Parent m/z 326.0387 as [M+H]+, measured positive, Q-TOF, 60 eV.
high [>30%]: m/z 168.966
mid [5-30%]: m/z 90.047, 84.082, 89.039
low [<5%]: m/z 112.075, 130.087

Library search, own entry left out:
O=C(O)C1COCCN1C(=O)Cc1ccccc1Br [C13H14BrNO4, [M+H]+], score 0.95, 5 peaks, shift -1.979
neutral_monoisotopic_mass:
325.0314
Top-ranked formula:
C14H16BrNO3
Which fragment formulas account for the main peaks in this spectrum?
168.966 C7H6Br+; 90.047 C7H6+; 89.039 C7H5+; 84.082 C5H10N+
Output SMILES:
CC1(C(=O)O)CCN(C(=O)Cc2ccccc2Br)C1
